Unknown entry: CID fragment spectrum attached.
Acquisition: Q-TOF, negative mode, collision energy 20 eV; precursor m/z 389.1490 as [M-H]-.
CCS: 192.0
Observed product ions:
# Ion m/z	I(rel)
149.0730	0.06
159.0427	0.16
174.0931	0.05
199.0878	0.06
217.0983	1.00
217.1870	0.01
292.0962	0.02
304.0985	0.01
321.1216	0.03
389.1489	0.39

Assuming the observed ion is [M-H]-, M is 389.1490 + 1.0073 = 390.1563 Da.
Elemental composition C21H21F3N2O2 (+2.0 ppm, RDBE 11), picked from 123 formulas within 10 ppm.
Annotated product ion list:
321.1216 C17H16F3N2O-, loss of C4H4O
217.0983 C12H13N2O2-, loss of C9H7F3
199.0878 C12H11N2O-, loss of C9H9F3O
159.0427 C8H6F3-, loss of C13H14N2O2
Conclusion: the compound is CN(C(=O)C1CC1)c1ccccc1C(=O)NCCc1ccc(C(F)(F)F)cc1, formula C21H21F3N2O2.
